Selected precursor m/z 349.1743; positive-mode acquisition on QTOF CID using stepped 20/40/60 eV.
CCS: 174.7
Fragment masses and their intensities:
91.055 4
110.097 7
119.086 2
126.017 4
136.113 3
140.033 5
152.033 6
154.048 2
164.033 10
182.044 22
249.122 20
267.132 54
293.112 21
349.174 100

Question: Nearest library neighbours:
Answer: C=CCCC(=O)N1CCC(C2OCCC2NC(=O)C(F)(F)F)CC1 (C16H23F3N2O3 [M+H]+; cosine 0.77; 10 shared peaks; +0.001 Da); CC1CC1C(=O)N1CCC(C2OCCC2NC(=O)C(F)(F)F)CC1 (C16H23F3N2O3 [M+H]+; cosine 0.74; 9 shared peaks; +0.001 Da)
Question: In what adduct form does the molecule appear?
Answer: [M+H]+
Question: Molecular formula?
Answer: C16H23F3N2O3
Question: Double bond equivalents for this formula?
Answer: 5
Question: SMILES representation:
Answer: O=C(CC1CC1)N1CCC(C2OCCC2NC(=O)C(F)(F)F)CC1
